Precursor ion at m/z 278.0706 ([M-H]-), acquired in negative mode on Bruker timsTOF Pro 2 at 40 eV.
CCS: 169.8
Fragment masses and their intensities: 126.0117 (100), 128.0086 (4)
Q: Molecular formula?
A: C13H14ClN3O2
Q: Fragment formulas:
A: 126.0117 C6H5ClN-
Q: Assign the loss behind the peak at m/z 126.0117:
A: C7H8N2O2
Q: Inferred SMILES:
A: Cc1noc(CCCC(=O)Nc2cccc(Cl)c2)n1
Q: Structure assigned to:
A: N-(3-chlorophenyl)-4-(3-methyl-1,2,4-oxadiazol-5-yl)butanamide
